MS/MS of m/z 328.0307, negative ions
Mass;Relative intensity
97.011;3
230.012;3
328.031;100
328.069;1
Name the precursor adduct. [M-H]-. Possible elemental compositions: C12H10F2N3O4P (+0.8 ppm), C16H12ClN3OS (-3.0 ppm), C7H11ClF2N7O2P (+3.4 ppm), C9H12FNO11 (-4.4 ppm); 45 CHNOPSFCl formulas within 5 ppm. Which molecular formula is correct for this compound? C16H12ClN3OS. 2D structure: Cc1ccsc1C(=O)Nc1cnc(-c2ccc(Cl)cc2)nc1. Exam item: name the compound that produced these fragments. N-[2-(4-chlorophenyl)pyrimidin-5-yl]-3-methylthiophene-2-carboxamide. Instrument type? Orbitrap ID-X. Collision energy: NCE 20%.
